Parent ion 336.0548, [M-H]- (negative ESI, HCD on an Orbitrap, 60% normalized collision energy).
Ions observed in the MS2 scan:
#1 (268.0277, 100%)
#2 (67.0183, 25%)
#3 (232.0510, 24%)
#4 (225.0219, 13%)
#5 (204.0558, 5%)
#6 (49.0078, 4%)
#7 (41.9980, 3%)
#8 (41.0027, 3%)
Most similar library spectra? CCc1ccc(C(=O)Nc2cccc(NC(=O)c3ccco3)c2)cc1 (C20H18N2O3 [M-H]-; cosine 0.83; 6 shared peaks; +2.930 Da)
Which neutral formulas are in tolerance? C18H12ClN3O2 (+0.8 ppm), C10H18F3NO4S2 (-2.5 ppm), C16H8FN5O3 (+2.8 ppm), C12H16FNO7S (-3.2 ppm), C9H16N5O5PS (+3.3 ppm); 48 CHNOPSFCl formulas within 5 ppm
Based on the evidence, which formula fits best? C18H12ClN3O2
Elemental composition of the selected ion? C18H11ClN3O2-
Marker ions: 41.9980 = cyanate
Best-matching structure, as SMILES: O=C(Nc1ccc(Cl)c(-c2nc3ccccc3[nH]2)c1)c1ccco1
